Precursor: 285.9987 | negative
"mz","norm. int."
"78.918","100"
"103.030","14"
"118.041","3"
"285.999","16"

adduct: [M-H]-
formula: C13H10BrN3
fragments: 103.030 C6H3N2-, 78.918 Br-
smiles: c1(C#N)ccc(NCc2cccc(Br)c2)cn1
instrument: Orbitrap ID-X
collision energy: NCE 30
